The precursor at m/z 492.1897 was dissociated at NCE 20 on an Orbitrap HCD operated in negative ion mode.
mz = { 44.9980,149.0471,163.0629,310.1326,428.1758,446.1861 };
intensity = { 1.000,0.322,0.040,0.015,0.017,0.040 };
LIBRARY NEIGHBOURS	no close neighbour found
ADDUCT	[M+HCOO]-
FORMULA	C24H25N5O4
FRAGMENTS	163.0629 C7H7N4O-; 149.0471 C6H5N4O-
SMILES	c1cc(OC)cc(C(O)CN(Cc2ccccc2)C(=O)Cn2cnc3c(cnn3C)c2=O)c1
